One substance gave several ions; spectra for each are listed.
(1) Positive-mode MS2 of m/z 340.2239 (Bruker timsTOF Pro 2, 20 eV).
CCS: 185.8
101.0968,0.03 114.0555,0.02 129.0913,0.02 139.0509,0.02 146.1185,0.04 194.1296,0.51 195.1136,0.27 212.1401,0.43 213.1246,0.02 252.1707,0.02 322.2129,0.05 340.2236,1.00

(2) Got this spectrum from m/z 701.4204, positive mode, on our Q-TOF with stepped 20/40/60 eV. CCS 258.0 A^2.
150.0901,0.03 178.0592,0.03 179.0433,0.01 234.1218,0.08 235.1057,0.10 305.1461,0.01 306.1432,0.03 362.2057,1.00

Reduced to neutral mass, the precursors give 339.2166 from 340.2239 as [M+H]+; 339.2156 from 701.4204 as [2M+Na]+.
FORMULA: C17H29N3O4
FRAGMENTS: from the [2M+Na]+ precursor, 362.2057 C17H29N3NaO4+; 234.1218 C10H17N3NaO2+
SMILES: CC(C)(C)c1noc(CCCC(=O)NC(C)(C)C(C)(C)C(=O)O)n1
NAME: 3-[4-(3-tert-butyl-1,2,4-oxadiazol-5-yl)butanamido]-2,2,3-trimethylbutanoic acid
